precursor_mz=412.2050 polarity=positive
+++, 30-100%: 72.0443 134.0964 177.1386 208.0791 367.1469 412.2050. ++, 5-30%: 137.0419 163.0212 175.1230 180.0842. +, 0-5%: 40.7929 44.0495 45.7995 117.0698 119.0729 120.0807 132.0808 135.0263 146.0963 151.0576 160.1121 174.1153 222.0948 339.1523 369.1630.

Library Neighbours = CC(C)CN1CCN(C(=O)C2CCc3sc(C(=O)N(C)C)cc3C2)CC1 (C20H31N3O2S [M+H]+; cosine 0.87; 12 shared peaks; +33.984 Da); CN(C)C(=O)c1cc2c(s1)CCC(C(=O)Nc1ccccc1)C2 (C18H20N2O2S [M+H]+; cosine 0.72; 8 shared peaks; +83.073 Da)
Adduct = [M+H]+
Formula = C23H29N3O2S
Neutral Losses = C2H7N (dimethylamine or ethylamine) to 367.1469
Groups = amide; aniline nitrogen; benzene ring; piperazine; thiophene
Smiles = Cc1cccc(N2CCN(C(=O)C3CCc4sc(C(=O)N(C)C)cc4C3)CC2)c1
Name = N,N-DIMETHYL-5-[4-(3-METHYLPHENYL)PIPERAZINE-1-CARBONYL]-4,5,6,7-TETRAHYDRO-1-BENZOTHIOPHENE-2-CARBOXAMIDE
Instrument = Orbitrap ID-X
Collision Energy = NCE 20/30/60 merged
